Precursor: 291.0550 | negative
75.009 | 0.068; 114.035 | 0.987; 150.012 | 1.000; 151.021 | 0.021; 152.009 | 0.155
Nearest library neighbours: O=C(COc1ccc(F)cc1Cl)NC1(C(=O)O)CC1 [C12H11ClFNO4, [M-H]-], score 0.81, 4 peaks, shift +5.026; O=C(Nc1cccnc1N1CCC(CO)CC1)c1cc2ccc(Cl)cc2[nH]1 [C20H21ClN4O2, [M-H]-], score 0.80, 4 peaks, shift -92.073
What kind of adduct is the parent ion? [M-H]-
Formulas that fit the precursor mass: C10H14FN2O5P (-0.5 ppm), C14H13ClN2O3 (+2.8 ppm), C7H10ClFN8O2 (+8.0 ppm); 60 CHNOPSFCl formulas within 10 ppm
Which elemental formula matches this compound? C14H13ClN2O3
Seeing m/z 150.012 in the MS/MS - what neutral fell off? C6H7NO3
From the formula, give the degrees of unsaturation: 9
Tentative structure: c1c(Cl)ccc2[nH]c(C(=O)OCC(=O)NC3CC3)cc12
Instrument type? Bruker timsTOF Pro 2
Energy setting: 60 eV
CCS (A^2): 163.5
